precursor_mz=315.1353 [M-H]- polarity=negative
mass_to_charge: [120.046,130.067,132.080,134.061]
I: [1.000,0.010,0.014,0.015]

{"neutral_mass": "316.1423", "candidate_formulas": "C8H22FN6O4P (+0.5 ppm), C17H20N2O4 (+0.9 ppm), C14H24ClF3O2 (+2.8 ppm), C12H21ClN6O2 (+3.6 ppm); 47 CHNOPSFCl formulas within 10 ppm", "formula": "C17H20N2O4", "precursor_ion": "C17H19N2O4-", "fragments": "120.046 C7H6NO-", "rdbe": "9", "groups": "carboxylic acid, amide, benzene ring, pyrrolidine", "smiles": "NC(=O)c1ccc(C(=O)N2C(C(=O)O)CC3CCCCC32)cc1", "instrument": "Bruker timsTOF Pro 2", "collision_energy": "60 eV", "ccs": "178.5"}
